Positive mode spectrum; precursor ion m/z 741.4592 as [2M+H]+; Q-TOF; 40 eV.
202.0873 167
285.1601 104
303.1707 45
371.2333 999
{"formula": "C22H30N2O3", "fragments": "371.2333 C22H31N2O3+; 285.1601 C17H21N2O2+; 202.0873 C12H12NO2+", "smiles": "C1CCCC1OC1CCN(C(=O)c2ccc(CN3CCCC3=O)cc2)CC1"}
